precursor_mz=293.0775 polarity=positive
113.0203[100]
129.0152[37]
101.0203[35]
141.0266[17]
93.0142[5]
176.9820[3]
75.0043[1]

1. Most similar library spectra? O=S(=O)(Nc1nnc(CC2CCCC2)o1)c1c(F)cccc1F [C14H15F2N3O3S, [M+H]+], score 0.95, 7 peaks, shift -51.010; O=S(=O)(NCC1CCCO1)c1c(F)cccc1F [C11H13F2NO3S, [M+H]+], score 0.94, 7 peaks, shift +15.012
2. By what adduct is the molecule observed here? [M+H]+
3. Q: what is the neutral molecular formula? C11H14F2N2O3S
4. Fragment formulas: 176.9820 C6H3F2O2S+; 113.0203 C6H3F2+
5. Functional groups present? amide; sulfonamide; benzene ring; aryl fluoride
6. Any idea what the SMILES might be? CN(C)C(=O)CN(C)S(=O)(=O)c1c(F)cccc1F
7. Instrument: Bruker timsTOF Pro 2
8. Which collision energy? 60 eV
9. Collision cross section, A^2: 154.8
